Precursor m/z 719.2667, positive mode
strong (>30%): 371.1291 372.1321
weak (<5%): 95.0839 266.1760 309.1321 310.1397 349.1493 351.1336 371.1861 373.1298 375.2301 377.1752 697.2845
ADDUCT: [2M+Na]+
FORMULA: C17H18F2N4O2
NAME: N-[3-(difluoromethyl)-5-methyl-1H-pyrazol-4-yl]-3-(2-methylcyclopropaneamido)benzamide
SMILES: c1(C)[nH]nc(C(F)F)c1NC(=O)c1cccc(NC(=O)C2CC2C)c1
INSTRUMENT: Bruker timsTOF Pro 2
COLLISION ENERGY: stepped 20/40/60 eV
CCS: 263.1
